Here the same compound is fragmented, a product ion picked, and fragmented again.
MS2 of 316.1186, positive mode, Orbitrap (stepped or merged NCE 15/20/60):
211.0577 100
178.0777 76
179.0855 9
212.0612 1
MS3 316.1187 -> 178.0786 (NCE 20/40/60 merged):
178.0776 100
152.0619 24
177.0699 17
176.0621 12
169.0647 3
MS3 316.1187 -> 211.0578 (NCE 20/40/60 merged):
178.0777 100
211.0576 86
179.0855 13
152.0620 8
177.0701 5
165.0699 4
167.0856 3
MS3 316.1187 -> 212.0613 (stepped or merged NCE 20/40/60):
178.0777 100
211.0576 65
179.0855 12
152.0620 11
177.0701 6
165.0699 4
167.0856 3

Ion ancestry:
C18H22NS2+ -(C4H12NS2)-> C14H10+
C18H22NS2+ -(C4H11NS)-> C14H11S+
Q: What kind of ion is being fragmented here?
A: [M+H]+
Q: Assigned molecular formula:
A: C18H21NS2
Q: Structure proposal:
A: CN(C)CCSC1c2ccccc2CSc2ccccc21
